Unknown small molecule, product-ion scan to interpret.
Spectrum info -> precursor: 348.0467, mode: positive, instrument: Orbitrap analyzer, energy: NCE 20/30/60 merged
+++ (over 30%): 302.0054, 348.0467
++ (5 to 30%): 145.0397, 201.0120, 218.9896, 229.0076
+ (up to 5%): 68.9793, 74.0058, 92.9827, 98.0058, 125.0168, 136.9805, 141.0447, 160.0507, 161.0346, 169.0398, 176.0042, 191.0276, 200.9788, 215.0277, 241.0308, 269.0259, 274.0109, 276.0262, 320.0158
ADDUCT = [M+H]+
FORMULA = C15H13N3O3S2
SMILES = CCOC(=O)c1cnc(SC)nc1Sc1nc2ccccc2o1
